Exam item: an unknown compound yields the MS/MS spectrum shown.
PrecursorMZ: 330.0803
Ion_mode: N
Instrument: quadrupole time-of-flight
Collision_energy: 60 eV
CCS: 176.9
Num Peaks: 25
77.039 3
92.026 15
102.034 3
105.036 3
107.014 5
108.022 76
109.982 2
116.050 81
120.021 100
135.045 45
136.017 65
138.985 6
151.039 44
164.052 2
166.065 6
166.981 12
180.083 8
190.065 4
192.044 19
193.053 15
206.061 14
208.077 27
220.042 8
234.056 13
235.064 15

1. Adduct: [M-H]-
2. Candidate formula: C17H17NO4S
3. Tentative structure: COc1cc(C)c(S(=O)(=O)Cc2ccc(C#N)cc2)cc1OC
